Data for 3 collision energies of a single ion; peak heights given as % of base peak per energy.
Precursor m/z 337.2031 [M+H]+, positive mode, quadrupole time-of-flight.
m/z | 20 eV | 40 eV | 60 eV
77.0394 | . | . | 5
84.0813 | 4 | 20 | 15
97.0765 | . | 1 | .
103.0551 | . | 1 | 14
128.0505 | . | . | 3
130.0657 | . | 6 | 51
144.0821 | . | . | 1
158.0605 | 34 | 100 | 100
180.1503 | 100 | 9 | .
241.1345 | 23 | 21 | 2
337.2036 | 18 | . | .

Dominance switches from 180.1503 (C10H18N3+) to 158.0605 (C10H8NO+) across the collision energy range.
Fragments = 241.1345 C15H17N2O+; 180.1503 C10H18N3+; 158.0605 C10H8NO+; 130.0657 C9H8N+; 84.0813 C5H10N+
Formula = C20H24N4O
Smiles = Cc1cc(C)n(CC2CCCN2C(=O)c2c(C)[nH]c3ccccc23)n1
